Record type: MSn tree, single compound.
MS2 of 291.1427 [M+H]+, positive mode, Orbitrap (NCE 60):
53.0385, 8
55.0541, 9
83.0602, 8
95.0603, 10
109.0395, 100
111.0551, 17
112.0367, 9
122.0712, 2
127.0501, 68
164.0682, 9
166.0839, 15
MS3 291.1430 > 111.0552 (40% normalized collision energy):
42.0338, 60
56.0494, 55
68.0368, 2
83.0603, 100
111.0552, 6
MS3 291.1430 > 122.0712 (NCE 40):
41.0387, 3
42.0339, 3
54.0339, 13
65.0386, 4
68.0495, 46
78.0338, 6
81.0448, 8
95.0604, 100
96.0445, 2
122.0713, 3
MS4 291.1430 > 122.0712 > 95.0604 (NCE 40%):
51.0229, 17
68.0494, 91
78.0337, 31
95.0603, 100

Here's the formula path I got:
C12H18F3N4O+ -(C7H11F3N2)-> C5H7N2O+
C12H18F3N4O+ -(C6H10F3NO)-> C6H8N3+ -(CHN)-> C5H7N2+
Which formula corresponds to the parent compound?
C12H17F3N4O
Q: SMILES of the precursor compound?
FC(F)(F)CN1CCC(CNC(=O)c2cc(C)[nH]n2)C1
